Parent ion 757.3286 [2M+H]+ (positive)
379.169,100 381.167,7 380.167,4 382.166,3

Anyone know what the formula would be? C19H26N2O4S
MS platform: Bruker timsTOF Pro 2
Which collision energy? 40 eV
Collision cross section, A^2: 260.0
